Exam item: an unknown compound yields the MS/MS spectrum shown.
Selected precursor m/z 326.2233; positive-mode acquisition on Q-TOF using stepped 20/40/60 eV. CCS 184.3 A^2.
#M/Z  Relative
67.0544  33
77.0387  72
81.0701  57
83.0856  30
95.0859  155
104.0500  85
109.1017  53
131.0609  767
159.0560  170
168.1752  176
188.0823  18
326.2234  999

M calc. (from [M+H]+): 326.2233 - 1.0073 = 325.2160 Da
Neutral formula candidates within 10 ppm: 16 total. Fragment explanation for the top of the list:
C17H28FN3O2 -1.6 ppm, 41%
C20H27N3O +1.9 ppm, 100%
C18H32NO2P -3.2 ppm, 41%
C13H24FN9 +6.6 ppm, 88%
C17H31N3OS -8.5 ppm, 41%
In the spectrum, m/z 159.0560 is attributed to C9H7N2O+ from C20H27N3O, which C13H24FN9 cannot reproduce.
The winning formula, C20H27N3O, shows a +1.9 ppm deviation and RDBE 9.
Interpreting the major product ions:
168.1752 C11H22N+, loss of C9H6N2O
159.0560 C9H7N2O+, loss of C11H21N
131.0609 C8H7N2+, loss of C12H21NO
104.0500 C7H6N+, loss of C13H22N2O
95.0859 C7H11+, loss of C13H17N3O
Top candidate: 1-[2-(cyclohexylmethyl)pyrrolidin-1-yl]-2-(1H-indazol-3-yl)ethan-1-one, C20H27N3O, SMILES O=C(Cc1n[nH]c2ccccc12)N1CCCC1CC1CCCCC1
Note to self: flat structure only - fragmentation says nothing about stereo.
